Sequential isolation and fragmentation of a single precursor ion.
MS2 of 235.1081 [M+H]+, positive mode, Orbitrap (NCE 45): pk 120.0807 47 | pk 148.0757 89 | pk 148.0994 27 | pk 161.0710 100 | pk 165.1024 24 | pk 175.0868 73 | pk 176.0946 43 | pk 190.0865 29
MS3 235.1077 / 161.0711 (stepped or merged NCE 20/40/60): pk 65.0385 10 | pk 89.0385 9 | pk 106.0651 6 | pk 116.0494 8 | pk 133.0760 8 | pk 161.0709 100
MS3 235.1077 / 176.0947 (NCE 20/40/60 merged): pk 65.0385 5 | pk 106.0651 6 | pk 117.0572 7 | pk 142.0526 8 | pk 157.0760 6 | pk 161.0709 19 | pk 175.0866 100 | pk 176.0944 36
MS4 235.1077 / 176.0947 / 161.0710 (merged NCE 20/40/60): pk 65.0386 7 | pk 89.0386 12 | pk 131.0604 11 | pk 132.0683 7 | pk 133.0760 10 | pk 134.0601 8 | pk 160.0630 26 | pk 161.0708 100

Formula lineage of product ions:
C12H15N2O3+, minus C3H6O2 gives C9H9N2O+
C12H15N2O3+, minus C2H3O2 gives C10H12N2O+, minus CH3 gives C9H9N2O+
{"formula": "C12H14N2O3", "smiles": "Cc1nc2onc(C)c2c(C)c1CCC(=O)O", "name": "3-{trimethyl-[1,2]oxazolo[5,4-b]pyridin-5-yl}propanoic acid"}
